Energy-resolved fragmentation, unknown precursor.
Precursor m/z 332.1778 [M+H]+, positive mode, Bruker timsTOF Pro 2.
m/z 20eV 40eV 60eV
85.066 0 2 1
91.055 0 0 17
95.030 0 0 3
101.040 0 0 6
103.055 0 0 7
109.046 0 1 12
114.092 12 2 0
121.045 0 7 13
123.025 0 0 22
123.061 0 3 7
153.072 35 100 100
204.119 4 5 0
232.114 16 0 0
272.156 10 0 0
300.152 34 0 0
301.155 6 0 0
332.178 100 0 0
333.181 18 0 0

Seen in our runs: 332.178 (C18H23FN3O2+) tops the low-energy scan, 153.072 (C9H10FO+) tops the high-energy scan.
Key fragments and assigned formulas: 300.152 C17H19FN3O+; 232.114 C14H15FNO+; 153.072 C9H10FO+; 121.045 C8H6F+; 114.092 C6H12NO+; 109.046 C7H6F+. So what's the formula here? C18H22FN3O2. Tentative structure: c1cn(C2CCN(C(=O)C(C)(OC)c3ccccc3F)CC2)cn1.
